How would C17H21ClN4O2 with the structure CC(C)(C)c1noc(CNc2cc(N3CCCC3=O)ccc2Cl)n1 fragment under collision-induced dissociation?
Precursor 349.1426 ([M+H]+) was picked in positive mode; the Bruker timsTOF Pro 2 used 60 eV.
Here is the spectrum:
STRONG: 133.0767, 140.0269, 159.0925, 223.0640
MEDIUM: 104.0502, 131.0668, 132.0712, 145.0765, 146.0844, 153.0223, 154.0297, 155.0380, 160.0760, 167.0392, 179.0376, 187.0875, 188.0942, 194.0373, 195.0451
WEAK: 139.0183
Collision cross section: 175.6
